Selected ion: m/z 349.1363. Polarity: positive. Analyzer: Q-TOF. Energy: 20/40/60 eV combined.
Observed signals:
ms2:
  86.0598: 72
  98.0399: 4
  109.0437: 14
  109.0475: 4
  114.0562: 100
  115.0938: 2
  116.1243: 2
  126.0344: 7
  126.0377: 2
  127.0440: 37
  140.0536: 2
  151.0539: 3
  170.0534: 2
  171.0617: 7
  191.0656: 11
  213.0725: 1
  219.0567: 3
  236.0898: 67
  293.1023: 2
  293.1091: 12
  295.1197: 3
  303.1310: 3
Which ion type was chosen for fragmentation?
[M+H]+
Q: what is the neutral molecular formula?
C18H18F2N2O3
Report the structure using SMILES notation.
CCC(=O)NCC(=O)Nc1ccc(OCc2cccc(F)c2)c(F)c1
